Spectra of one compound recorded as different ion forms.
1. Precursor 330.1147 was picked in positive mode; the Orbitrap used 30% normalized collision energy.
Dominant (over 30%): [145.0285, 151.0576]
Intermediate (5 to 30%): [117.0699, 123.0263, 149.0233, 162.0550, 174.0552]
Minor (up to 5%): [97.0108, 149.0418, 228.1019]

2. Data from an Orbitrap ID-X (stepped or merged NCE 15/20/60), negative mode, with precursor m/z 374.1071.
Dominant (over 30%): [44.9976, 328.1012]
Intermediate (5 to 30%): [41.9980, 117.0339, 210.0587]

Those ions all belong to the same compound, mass 329.1074 from 330.1147 as [M+H]+; 329.1089 from 374.1071 as [M+HCOO]-.
Elemental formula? C18H19NO3S. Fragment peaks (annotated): from the [M+H]+ precursor, 174.0552 C10H8NO2+; 162.0550 C9H8NO2+; 151.0576 C9H11S+; 145.0285 C9H5O2+; 123.0263 C7H7S+. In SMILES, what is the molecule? O=C(NCCC(CCO)c1cccs1)c1cc2ccccc2o1.
